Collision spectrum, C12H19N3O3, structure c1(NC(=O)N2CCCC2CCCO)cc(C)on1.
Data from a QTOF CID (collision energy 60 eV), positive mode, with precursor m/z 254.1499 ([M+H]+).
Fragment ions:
69.009:25 69.993:63 70.066:70 71.050:36 77.039:91 79.054:33 82.066:42 83.025:40 91.055:59 93.070:61 95.087:100 96.081:35 99.057:62 110.097:44 112.114:49 125.036:96
CCS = 153.6
